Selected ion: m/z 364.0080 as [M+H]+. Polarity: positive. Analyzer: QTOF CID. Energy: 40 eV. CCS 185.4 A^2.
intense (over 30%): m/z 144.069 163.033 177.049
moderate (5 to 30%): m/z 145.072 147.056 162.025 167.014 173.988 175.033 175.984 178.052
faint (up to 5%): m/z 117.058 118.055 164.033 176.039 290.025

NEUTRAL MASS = 363.0000
PRECURSOR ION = C16H12Cl2N3OS+
FRAGMENTS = 177.049 C9H9N2S+, 175.033 C9H7N2S+, 163.033 C8H7N2S+, 162.025 C8H6N2S+
FORMULA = C16H11Cl2N3OS
RDBE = 12
GROUPS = amide; thioether; benzene ring; pyrimidine; aryl chloride
SMILES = O=C(CSc1ncnc2ccccc12)Nc1ccc(Cl)cc1Cl
